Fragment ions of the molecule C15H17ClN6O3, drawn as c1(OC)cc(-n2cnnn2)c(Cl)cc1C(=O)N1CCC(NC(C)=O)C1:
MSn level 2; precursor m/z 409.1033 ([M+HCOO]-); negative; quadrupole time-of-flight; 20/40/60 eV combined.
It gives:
[409.1041, 5] [363.0970, 100] [349.0816, 22] [335.0915, 71] [319.0590, 3] [299.1146, 3] [262.0379, 8] [192.9807, 27] [181.0178, 8] [165.9935, 41] [148.9901, 3] [137.9992, 15]
